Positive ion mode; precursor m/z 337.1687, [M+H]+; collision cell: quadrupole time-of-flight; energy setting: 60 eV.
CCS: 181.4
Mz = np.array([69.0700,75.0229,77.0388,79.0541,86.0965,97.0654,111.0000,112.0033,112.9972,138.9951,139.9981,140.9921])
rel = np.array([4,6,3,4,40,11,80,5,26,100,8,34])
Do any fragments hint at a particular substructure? 77.0388 = phenyl
Composition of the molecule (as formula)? C18H25ClN2O2
Please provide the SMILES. O=C(NCC1(N2CCCCC2)CCOCC1)c1ccc(Cl)cc1
Title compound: 4-chloro-N-{[4-(piperidin-1-yl)oxan-4-yl]methyl}benzamide
